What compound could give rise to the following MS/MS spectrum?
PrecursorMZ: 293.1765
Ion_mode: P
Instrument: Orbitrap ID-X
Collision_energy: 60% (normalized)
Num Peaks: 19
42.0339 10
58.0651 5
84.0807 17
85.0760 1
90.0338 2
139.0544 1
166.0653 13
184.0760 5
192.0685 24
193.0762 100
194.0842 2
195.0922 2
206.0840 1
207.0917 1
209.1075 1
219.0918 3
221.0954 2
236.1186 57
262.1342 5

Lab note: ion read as [M+H]+, so M = 293.1765 - 1.0073 = 292.1692 Da.
5 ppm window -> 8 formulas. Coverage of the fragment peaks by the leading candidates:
C18H20N4 +1.5 ppm, 98%
C10H21F5N4 +2.0 ppm, 79%
C8H18F2N10 +2.8 ppm, 85%
C10H24N6O2S +3.7 ppm, 17%
C17H25ClN2 -4.8 ppm, 13%
In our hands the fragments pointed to C18H20N4: +1.5 ppm, RDBE 11.
So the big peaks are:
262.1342 C17H16N3+, loss of methylamine (CH5N)
236.1186 C15H14N3+, loss of C3H7N
219.0918 C15H11N2+, loss of C3H10N2
193.0762 C13H9N2+, loss of C5H12N2
192.0685 C13H8N2+, loss of C5H13N2
166.0653 C12H8N+, loss of C6H13N3
84.0807 C5H10N+, loss of C13H11N3
58.0651 C3H8N+, loss of C15H13N3
42.0339 C2H4N+, loss of C16H17N3
Interpreted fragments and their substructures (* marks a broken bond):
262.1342 *CCN(CC*)C1=Nc2ccccc2Nc2ccccc21
193.0762 *C1=Nc2ccccc2Nc2ccccc21
192.0685 *C1=Nc2ccccc2Nc2ccccc21
166.0653 *c1ccccc1Nc1ccccc1*
The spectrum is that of Deschloroclozapine, C18H20N4, SMILES CN1CCN(C2=Nc3ccccc3Nc3ccccc32)CC1.
